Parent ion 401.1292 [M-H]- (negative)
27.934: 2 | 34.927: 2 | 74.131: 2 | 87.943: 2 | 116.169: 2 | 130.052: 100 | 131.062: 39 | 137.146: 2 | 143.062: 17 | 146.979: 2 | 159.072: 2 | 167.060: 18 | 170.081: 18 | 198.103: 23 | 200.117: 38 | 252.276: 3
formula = C19H22N4O4S
precursor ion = C19H21N4O4S-
smiles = CN(C)S(=O)(=O)c1cc(C(=O)N2CCCC(c3nc4ccccc4[nH]3)C2)co1
instrument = Bruker timsTOF Pro 2
collision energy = 60 eV
ccs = 210.7
